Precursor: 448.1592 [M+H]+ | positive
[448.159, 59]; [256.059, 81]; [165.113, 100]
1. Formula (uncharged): C24H22FN5OS
2. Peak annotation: 256.059 C15H11FNS+, 165.113 C8H13N4+
3. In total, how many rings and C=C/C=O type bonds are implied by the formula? 16
4. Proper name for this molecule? 2-{2-[(3-FLUOROPHENYL)SULFANYL]-1H-INDOL-3-YL}-1-[4-(PYRIMIDIN-2-YL)PIPERAZIN-1-YL]ETHAN-1-ONE
5. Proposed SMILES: O=C(Cc1c(Sc2cccc(F)c2)[nH]c2ccccc12)N1CCN(c2ncccn2)CC1
6. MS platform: Orbitrap ID-X
7. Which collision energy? NCE 20
